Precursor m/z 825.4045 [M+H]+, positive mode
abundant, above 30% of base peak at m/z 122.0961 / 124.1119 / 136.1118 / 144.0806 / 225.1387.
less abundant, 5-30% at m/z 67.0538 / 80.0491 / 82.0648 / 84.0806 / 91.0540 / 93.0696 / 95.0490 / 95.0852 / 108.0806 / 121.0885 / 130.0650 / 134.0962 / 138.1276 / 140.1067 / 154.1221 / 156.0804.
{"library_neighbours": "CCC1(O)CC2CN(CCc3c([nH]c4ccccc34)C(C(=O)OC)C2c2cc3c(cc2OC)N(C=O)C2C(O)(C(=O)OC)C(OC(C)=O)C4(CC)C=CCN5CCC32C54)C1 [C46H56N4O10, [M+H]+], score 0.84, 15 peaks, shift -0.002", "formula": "C46H56N4O10", "name": "vincristine", "smiles": "C1(OC(C)=O)C2(CC)C=CCN3CCC4(c5cc(C6(C(=O)OC)CC7CN(CCc8c6[nH]c6ccccc86)CC(O)(CC)C7)c(OC)cc5N(C=O)C4C1(O)C(=O)OC)C32", "reported_from": "Catharanthus roseus, Taxus cuspidata", "instrument": "Orbitrap ID-X", "collision_energy": "60% (normalized)"}
